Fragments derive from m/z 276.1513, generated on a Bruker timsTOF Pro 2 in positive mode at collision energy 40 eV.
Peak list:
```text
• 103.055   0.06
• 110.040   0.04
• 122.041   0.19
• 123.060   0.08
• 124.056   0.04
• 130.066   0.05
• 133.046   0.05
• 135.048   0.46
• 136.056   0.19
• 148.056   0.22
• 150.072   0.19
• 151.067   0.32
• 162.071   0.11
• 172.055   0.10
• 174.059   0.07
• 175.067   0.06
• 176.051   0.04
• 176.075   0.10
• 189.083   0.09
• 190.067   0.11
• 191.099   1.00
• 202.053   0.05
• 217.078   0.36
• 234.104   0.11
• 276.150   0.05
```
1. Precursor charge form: [M+H]+
2. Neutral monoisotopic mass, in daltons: 275.1434
3. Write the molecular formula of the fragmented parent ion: C15H19FN3O+
4. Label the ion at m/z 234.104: C12H13FN3O+
5. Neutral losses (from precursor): C3H6 (propene) to 234.104
6. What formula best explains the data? C15H18FN3O
7. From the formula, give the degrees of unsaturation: 8
8. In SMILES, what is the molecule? Cc1nn(-c2ccc(F)cc2)c(C)c1C(=O)NC(C)C
